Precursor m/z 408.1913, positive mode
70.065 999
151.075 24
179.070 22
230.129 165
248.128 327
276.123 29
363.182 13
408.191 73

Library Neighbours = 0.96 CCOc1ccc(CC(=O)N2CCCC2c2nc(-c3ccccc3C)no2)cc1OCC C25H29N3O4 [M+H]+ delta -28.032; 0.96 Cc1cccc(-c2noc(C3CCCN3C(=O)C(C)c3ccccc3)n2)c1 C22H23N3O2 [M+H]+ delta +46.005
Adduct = [M+H]+
Neutral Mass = 407.1845
Formula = C23H25N3O4
Diagnostic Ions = 70.065 = pyrrolinium (proline/pyrrolidine immonium)
Name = 2-(3,5-DIMETHOXYPHENYL)-1-{2-[3-(4-METHYLPHENYL)-1,2,4-OXADIAZOL-5-YL]PYRROLIDIN-1-YL}ETHAN-1-ONE
Smiles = COc1cc(CC(=O)N2CCCC2c2nc(-c3ccc(C)cc3)no2)cc(OC)c1
Instrument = Orbitrap ID-X
Collision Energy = NCE 20%
